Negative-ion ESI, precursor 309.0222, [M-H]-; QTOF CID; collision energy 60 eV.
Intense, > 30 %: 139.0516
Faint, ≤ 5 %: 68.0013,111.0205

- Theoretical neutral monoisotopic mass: 310.0291
- Deduce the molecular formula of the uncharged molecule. C12H11ClN4O2S
- Write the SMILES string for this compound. O=C(Nc1nc(-c2ncccc2Cl)ns1)C1CCCO1
